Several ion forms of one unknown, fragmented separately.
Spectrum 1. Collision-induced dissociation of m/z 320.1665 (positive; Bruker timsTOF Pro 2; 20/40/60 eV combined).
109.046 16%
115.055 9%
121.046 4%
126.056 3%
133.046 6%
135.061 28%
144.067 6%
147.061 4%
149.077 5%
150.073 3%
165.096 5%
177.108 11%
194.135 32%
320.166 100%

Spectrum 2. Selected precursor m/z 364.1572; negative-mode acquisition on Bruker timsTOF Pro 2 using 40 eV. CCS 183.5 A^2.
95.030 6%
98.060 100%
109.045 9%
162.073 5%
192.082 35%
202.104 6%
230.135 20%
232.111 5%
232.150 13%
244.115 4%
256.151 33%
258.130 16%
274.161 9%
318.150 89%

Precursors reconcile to 319.1592 from 320.1665 as [M+H]+; 319.1590 from 364.1572 as [M+HCOO]-.
FORMULA: C18H22FNO3
FRAGMENTS: from the [M+H]+ precursor, 194.135 C12H17FN+, 177.108 C12H14F+, 144.067 C6H10NO3+, 135.061 C9H8F+, 109.046 C7H6F+
SMILES: CC(C)(c1ccc(F)cc1)C1(NC(=O)CC2COC(=O)C2)CC1
